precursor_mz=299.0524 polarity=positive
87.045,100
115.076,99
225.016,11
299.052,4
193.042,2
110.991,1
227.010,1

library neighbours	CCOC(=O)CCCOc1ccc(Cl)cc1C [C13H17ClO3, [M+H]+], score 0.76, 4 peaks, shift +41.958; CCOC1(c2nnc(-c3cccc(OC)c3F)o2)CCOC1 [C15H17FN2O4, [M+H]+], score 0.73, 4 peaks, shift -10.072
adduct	[M+H]+
neutral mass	298.0446
formula	C12H14N2O3S2
fragments	225.016 C9H9N2OS2+; 115.076 C6H11O2+; 87.045 C4H7O2+
rdbe	7
smiles	CCOC(=O)CCCSc1nnc(-c2cccs2)o1
name	ethyl 4-{[5-(thiophen-2-yl)-1,3,4-oxadiazol-2-yl]sulfanyl}butanoate
instrument	Bruker timsTOF Pro 2
collision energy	20 eV
ccs	166.3
